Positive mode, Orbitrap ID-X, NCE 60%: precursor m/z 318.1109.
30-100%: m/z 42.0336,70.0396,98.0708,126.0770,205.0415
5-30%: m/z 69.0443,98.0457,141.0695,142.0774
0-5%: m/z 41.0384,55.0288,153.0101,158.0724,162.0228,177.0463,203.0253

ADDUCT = [M+H]+
FORMULA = C15H16ClN5O
SMILES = CCn1nnc(NCc2ccc(-c3cccc(Cl)c3C)o2)n1
